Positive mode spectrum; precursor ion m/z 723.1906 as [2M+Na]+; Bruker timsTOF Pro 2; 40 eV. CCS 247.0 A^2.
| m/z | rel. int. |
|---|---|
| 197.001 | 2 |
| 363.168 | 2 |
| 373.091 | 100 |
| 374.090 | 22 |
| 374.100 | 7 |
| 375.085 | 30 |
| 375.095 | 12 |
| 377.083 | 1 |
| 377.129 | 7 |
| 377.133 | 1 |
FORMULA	C15H18ClF3N2O2
RDBE	6
